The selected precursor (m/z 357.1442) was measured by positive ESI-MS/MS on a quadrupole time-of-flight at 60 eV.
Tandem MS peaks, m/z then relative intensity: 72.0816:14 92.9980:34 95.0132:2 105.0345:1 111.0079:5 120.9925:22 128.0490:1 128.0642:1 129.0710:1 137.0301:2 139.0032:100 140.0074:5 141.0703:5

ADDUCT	[M+H]+
FORMULA	C19H20N2O5
NAME	5-{[1-oxo-3-phenyl-1-(pyrrolidin-1-yl)propan-2-yl]carbamoyl}furan-3-carboxylic acid
SMILES	c1ccccc1CC(NC(=O)c1cc(C(=O)O)co1)C(=O)N1CCCC1
